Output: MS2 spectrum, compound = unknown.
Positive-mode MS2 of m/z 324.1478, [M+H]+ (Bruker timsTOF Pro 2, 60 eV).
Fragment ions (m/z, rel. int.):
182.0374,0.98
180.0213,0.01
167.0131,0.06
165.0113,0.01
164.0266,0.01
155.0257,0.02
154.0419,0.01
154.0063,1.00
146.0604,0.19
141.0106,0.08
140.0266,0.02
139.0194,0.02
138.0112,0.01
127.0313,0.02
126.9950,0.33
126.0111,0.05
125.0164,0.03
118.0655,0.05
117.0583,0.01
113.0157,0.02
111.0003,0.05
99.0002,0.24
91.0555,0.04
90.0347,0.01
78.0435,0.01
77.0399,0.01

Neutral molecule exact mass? 323.1401
Precursor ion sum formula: C16H23ClN3O2+
Fragmentation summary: 182.0374 C9H9ClNO+; 154.0063 C7H5ClNO+; 146.0604 C9H8NO+; 141.0106 C7H6ClO+; 126.9950 C6H4ClO+; 126.0111 C6H5ClN+; 111.0003 C6H4Cl+; 99.0002 C5H4Cl+
What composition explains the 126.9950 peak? C6H4ClO+
What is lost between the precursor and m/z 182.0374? C7H14N2O
Are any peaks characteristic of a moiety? 125.0164 = chlorobenzyl
Determine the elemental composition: C16H22ClN3O2
Index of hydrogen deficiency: 7
Functional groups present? amide; primary amine; aniline nitrogen; benzene ring; piperidine; aryl chloride
Enter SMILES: CC1CC(N)CCN1C(=O)CN1CCOc2ccc(Cl)cc21
Any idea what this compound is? 1-(4-amino-2-methylpiperidin-1-yl)-2-(6-chloro-3,4-dihydro-2H-1,4-benzoxazin-4-yl)ethan-1-one
